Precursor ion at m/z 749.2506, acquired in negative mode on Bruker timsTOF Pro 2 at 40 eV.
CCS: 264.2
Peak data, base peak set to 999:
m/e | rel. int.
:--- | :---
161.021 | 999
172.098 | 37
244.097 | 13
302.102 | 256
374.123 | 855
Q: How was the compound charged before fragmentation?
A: [2M-H]-
Q: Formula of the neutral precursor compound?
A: C17H20F3NO5
Q: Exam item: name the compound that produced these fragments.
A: 3-[N-(oxan-4-yl)-2-[3-(trifluoromethyl)phenoxy]acetamido]propanoic acid
Q: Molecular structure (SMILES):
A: c1(OCC(=O)N(CCC(=O)O)C2CCOCC2)cccc(C(F)(F)F)c1
